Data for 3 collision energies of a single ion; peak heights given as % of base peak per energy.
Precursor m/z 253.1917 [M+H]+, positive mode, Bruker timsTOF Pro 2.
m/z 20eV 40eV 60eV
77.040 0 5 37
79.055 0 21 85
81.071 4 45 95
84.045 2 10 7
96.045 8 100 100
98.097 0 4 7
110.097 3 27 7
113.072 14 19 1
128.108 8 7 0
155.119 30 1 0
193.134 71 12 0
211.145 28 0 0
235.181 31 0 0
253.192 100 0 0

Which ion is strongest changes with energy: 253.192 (C14H25N2O2+) at the low end, 96.045 (C5H6NO+) at the high end.
1. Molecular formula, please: C14H24N2O2
2. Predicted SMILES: Cc1cc(CN(C(C)C)C2CCCCC2O)on1
3. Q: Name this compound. 2-{[(3-methyl-1,2-oxazol-5-yl)methyl](propan-2-yl)amino}cyclohexan-1-ol
